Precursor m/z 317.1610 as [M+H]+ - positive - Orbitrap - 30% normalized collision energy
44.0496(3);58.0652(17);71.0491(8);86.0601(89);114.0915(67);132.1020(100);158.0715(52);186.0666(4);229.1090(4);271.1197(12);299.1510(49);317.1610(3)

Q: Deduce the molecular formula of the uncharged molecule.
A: C16H20N4O3
Q: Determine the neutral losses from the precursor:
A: H2O (water) to 299.1510
Q: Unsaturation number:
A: 9
Q: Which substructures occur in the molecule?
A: amide, alcohol, benzene ring, morpholine
Q: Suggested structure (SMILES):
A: O=C(Cc1cnn(-c2ccccc2)n1)N1CCOCC1CCO
